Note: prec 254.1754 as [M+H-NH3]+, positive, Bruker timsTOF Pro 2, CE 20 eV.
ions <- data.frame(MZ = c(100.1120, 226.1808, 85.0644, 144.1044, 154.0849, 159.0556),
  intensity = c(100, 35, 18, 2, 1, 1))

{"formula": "C14H26N2O3", "smiles": "CCC(NC(=O)CC1CCCCO1)(C(N)=O)C(C)C"}
